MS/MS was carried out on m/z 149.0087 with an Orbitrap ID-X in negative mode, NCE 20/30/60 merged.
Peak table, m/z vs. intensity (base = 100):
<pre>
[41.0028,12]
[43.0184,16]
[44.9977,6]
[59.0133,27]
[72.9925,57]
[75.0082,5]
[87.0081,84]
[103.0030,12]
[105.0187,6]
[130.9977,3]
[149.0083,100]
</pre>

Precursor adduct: [M-H]-
Monoisotopic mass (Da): 150.0164
So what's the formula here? C4H6O6
Which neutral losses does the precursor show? CO2 (carbon dioxide) to 105.0187, CH2O2 (formic acid (or H2O + CO)) to 103.0030
Which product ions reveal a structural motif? 59.0133 = acetate or sugar cross-ring ion
Double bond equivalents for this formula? 2
Compound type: Carbohydrates and carbohydrate conjugates
NPClassifier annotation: Fatty acids > Fatty Acids and Conjugates
Write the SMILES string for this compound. O=C(O)C(O)C(O)C(=O)O
Which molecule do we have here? Tartaric acid
Taxa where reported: Punica granatum, Vitis vinifera, Tamarindus indica, among others
